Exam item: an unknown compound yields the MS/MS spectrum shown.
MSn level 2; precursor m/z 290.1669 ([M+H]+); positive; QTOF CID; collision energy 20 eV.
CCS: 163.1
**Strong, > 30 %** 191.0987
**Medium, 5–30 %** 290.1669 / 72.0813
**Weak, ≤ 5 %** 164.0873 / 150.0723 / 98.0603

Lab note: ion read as [M+H]+, so M = 290.1669 - 1.0073 = 289.1596 Da.
Candidates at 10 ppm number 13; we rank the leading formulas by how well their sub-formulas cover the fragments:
C16H20FN3O +2.0 ppm, 100%
C9H17F2N9 +7.4 ppm, 100%
C11H23N5O2S +8.2 ppm, 100%
On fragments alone C16H20FN3O and C9H17F2N9 are a draw. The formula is C16H20FN3O (+2.0 ppm, RDBE 8).
Main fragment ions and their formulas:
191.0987 C11H12FN2+, loss of C5H9NO
72.0813 C4H10N+, loss of C12H11FN2O; valine immonium
Fragment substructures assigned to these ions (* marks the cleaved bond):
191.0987 *C(Nc1ccc(F)cc1C#N)C(C)C
72.0813 *N1CCCC1
Identification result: 5-fluoro-2-{[(2S)-3-methyl-1-oxo-1-(pyrrolidin-1-yl)butan-2-yl]amino}benzonitrile (C16H20FN3O) with SMILES CC(C)C(Nc1ccc(F)cc1C#N)C(=O)N1CCCC1.
